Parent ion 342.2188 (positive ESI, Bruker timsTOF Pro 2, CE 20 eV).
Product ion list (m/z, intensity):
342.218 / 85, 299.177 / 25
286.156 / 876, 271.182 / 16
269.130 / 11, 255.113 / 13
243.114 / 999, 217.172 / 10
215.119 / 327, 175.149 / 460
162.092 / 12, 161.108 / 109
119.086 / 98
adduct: [M+H]+
candidate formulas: C18H32NO3P (-1.3 ppm), C10H28FN9OS (-1.9 ppm), C11H29FN7O2P (+3.2 ppm), C20H27N3O2 (+3.5 ppm), C17H31ClF3N (+5.3 ppm); 28 CHNOPSFCl formulas within 10 ppm
formula: C20H27N3O2
smiles: Cc1cc(C(C)(C)C)cc(C)c1Cc1noc(C2CC(=O)N(C)C2)n1
